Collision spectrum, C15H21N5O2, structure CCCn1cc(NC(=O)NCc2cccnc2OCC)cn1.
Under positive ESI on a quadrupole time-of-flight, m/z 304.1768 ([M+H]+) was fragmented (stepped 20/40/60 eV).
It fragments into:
strong (>30%): 136.0761 108.0450 80.0502
medium (5-30%): 304.1773 152.0828 126.1028 125.0720 110.0354 92.0501 78.0346
weak (<5%): 259.1194 197.1398 169.1089 151.0506 96.0449
